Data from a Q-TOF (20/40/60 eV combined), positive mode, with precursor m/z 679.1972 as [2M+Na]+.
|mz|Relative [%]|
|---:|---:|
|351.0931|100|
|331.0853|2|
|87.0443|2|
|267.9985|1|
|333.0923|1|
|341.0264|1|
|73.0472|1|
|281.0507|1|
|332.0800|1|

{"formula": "C15H15F3N2O3", "smiles": "O=C1CC2CCC(CN1)N2C(=O)c1cc(OC(F)F)ccc1F", "name": "9-[5-(difluoromethoxy)-2-fluorobenzoyl]-3,9-diazabicyclo[4.2.1]nonan-4-one"}
